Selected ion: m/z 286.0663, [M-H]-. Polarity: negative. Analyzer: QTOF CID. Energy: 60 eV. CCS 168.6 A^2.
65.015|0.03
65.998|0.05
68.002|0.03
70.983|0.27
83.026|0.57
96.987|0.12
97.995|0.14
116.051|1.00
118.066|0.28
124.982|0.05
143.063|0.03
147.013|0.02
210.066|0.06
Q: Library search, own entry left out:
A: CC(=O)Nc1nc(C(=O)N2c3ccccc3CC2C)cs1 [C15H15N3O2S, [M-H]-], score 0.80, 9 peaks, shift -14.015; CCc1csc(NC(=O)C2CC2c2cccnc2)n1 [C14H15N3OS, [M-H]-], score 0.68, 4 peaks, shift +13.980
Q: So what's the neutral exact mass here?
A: 287.0728
Q: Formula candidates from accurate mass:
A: C9H16F3N3S2 (-0.7 ppm), C14H13N3O2S (+2.5 ppm), C11H17ClF3NS (+4.7 ppm); 38 CHNOPSFCl formulas within 10 ppm
Q: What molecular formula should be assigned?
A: C14H13N3O2S
Q: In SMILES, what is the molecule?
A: CC(=O)Nc1nc(C(=O)N2CCc3ccccc32)cs1
Q: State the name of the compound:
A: N-[4-(2,3-dihydro-1H-indole-1-carbonyl)-1,3-thiazol-2-yl]acetamide
